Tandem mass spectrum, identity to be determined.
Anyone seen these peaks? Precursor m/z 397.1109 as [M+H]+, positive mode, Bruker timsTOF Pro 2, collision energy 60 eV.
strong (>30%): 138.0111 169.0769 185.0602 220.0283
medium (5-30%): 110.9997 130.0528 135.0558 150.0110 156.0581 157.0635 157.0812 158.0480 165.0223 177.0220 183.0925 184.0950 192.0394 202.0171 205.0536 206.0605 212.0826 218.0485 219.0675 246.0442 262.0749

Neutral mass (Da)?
396.1023
m/z 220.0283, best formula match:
C10H7ClN3O+
Which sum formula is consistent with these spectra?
C17H21ClN4O3S
Structure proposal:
C1CN(C(=O)Nc2cnn(-c3ccccc3Cl)c2C(C)C)CCS1(=O)=O
